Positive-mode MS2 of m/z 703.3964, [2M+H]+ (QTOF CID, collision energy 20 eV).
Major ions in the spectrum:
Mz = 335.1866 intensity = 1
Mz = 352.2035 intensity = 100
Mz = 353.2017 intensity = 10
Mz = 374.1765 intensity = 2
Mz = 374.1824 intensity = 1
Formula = C21H25N3O2
Fragments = 352.2035 C21H26N3O2+
